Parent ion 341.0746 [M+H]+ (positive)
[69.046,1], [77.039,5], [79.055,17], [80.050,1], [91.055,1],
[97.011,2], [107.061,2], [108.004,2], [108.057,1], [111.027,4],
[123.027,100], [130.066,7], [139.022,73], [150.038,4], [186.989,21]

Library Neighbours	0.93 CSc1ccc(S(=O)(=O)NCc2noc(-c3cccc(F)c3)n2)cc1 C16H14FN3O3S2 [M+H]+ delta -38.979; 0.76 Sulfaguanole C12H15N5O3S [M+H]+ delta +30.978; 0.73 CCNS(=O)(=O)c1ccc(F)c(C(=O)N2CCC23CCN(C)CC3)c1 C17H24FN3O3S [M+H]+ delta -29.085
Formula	C13H16N4O3S2
Fragments	186.989 C7H7O2S2+; 123.027 C7H7S+; 111.027 C6H7S+; 79.055 C6H7+; 77.039 C6H5+
Rdbe	8
Smiles	CSc1ccc(S(=O)(=O)N2CC(n3cc(CO)nn3)C2)cc1
Instrument	Bruker timsTOF Pro 2
Collision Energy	40 eV
Ccs	184.2
